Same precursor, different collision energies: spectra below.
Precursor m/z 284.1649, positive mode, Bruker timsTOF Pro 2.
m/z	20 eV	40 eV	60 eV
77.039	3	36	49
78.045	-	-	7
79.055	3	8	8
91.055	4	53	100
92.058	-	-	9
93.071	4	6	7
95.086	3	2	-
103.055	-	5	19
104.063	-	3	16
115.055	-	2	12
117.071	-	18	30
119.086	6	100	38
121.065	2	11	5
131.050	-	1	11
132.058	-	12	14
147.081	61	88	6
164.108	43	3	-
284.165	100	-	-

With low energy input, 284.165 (C18H22NO2+) is the prominent product ion; with high energy input, 91.055 (C7H7+) is.
{"adduct": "[M+H]+", "fragments": "164.108 C10H14NO+, 147.081 C10H11O+, 132.058 C9H8O+, 131.050 C9H7O+, 121.065 C8H9O+, 119.086 C9H11+, 117.071 C9H9+, 115.055 C9H7+", "formula": "C18H21NO2", "smiles": "COc1ccc(CNC2CCCc3ccccc32)cc1O"}
